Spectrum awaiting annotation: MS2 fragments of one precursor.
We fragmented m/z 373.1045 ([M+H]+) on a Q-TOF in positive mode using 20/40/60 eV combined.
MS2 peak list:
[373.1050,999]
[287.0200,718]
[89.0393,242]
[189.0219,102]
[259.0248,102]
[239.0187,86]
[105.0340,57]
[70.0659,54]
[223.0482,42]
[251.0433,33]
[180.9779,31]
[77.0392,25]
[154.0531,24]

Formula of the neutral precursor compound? C16H16ClF3N4O. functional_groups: amide; secondary amine; benzene ring; pyrrolidine; pyrazole; trifluoromethyl; aryl chloride. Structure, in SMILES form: c1cc(C(=O)NC2CCNC2)ccc1Cn1cc(Cl)c(C(F)(F)F)n1.
